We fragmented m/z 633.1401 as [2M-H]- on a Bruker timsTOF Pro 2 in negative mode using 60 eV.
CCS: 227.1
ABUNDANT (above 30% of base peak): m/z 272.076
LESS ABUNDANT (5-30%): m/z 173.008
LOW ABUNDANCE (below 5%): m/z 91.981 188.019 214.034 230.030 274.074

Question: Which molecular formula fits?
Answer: C13H16FNO5S
Question: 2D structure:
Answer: Cc1ccc(S(=O)(=O)N2CCOCC2CC(=O)O)cc1F
Question: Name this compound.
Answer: 2-[4-(3-fluoro-4-methylbenzenesulfonyl)morpholin-3-yl]acetic acid
